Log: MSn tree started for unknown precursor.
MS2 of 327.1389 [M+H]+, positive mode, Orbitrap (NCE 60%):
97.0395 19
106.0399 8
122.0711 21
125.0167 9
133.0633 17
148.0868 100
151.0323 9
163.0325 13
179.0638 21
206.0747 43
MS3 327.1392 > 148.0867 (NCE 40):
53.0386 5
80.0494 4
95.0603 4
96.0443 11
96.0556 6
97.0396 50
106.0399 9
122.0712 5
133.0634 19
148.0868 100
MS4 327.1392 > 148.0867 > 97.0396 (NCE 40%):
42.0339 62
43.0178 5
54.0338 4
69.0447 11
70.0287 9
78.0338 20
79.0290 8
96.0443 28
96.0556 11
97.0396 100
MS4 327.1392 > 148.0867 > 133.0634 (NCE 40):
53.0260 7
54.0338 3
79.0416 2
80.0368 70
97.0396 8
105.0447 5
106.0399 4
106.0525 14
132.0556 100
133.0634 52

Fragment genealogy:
C16H19N6S+ -(C8H9N3S)-> C8H10N3+ -(CH3)-> C7H7N3+
Formula: C16H18N6S
Smiles: CCc1nc(N2CCN(c3ncccn3)CC2)c2ccsc2n1
